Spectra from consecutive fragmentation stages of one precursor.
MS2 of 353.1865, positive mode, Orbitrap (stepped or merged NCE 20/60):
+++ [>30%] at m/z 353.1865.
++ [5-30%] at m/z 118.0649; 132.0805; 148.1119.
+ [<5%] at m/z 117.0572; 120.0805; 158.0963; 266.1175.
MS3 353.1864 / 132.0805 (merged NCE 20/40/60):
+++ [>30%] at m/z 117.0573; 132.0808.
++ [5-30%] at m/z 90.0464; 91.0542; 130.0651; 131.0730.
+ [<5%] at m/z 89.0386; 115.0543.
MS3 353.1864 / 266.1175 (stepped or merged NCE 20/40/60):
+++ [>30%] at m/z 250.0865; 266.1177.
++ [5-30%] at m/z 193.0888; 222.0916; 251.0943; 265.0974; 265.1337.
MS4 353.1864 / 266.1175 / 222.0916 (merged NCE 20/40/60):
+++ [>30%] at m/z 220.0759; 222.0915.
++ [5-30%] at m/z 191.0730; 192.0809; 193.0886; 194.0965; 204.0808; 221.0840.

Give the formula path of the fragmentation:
C21H25N2O3+, minus C4H9NO gives C17H16NO2+, minus C2H4O gives C15H12NO+
adduct: [M+H]+
formula: C21H24N2O3
smiles: COc1cc2c(cc1OC)N1C(=O)CC34C=CCN5CCC2C(CC3)C514
